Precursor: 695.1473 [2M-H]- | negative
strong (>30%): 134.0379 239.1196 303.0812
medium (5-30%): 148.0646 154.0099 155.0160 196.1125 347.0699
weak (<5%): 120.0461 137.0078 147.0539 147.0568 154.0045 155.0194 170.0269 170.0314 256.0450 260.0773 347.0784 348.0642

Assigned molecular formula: C16H16N2O5S. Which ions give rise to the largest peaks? 303.0812 C15H15N2O3S-, 155.0160 C7H7O2S-, 148.0646 C8H8N2O-, 137.0078 C7H5OS-, 120.0461 C7H6NO-. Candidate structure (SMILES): N(C)(c1ccc(C(N)=O)cc1)S(=O)(=O)c1ccc(C(=O)O)cc1C. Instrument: Bruker timsTOF Pro 2. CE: 60 eV. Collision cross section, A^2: 247.0.
